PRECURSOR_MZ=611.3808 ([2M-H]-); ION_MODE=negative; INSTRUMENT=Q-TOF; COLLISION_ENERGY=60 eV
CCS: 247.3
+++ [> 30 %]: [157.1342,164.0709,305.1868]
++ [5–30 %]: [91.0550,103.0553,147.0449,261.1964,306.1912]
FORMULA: C17H26N2O3
FRAGMENTS: 305.1868 C17H25N2O3-; 261.1964 C16H25N2O-; 164.0709 C9H10NO2-; 157.1342 C8H17N2O-; 147.0449 C9H7O2-
SMILES: CNC(CC(C)(C)C)C(=O)NC(Cc1ccccc1)C(=O)O
NAME: (2R)-2-[4,4-dimethyl-2-(methylamino)pentanamido]-3-phenylpropanoic acid
